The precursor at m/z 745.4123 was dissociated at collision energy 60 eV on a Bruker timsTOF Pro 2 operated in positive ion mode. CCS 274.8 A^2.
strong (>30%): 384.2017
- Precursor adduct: [2M+Na]+
- Assigned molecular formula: C18H27N5O3
- Interpreted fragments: 384.2017 C18H27N5NaO3+
